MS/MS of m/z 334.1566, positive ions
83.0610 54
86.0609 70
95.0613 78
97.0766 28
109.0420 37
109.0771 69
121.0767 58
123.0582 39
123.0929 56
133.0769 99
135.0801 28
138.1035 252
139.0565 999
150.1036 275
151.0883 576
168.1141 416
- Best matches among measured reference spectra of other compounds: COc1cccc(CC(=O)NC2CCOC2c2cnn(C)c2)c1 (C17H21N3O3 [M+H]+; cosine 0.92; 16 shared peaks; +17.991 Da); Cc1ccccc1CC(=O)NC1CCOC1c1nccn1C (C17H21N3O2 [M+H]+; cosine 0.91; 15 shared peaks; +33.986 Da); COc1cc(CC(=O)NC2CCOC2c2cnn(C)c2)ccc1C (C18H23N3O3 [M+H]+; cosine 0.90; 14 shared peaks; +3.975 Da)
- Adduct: [M+H]+
- Formula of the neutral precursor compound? C17H20FN3O3
- What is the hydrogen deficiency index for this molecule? 9
- Best-matching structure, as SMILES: COc1ccc(CC(=O)NC2CCOC2c2ccnn2C)cc1F
- Instrument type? Bruker timsTOF Pro 2
- Which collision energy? 40 eV
- Collision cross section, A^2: 178.9
